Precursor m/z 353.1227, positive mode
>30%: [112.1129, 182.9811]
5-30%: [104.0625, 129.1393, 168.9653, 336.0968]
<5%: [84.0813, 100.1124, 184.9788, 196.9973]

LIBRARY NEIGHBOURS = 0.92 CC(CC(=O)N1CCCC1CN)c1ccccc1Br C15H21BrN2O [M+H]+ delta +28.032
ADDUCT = [M+H]+
FORMULA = C17H25BrN2O
PRECURSOR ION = C17H26BrN2O+
FRAGMENTS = 336.0968 C17H23BrNO+; 196.9973 C9H10Br+; 182.9811 C8H8Br+; 168.9653 C7H6Br+; 129.1393 C7H17N2+; 112.1129 C7H14N+; 104.0625 C8H8+
SMILES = CC(CC(=O)N1CCCC(C(C)N)C1)c1ccccc1Br
INSTRUMENT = Bruker timsTOF Pro 2
COLLISION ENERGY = 40 eV
CCS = 166.9
